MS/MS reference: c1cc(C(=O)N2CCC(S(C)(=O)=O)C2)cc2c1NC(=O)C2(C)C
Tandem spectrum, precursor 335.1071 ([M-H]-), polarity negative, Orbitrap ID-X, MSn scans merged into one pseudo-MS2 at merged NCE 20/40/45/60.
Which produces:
41.998 22% <CNO->, 143.038 30%, 159.069 80% <C10H9NO->, 215.083 86% <C12H11N2O2->, 239.083 20% <C14H11N2O2->, 240.090 62% <C14H12N2O2->, 255.114 100% <C15H15N2O2->, 335.108 24% <C16H19N2O4S->
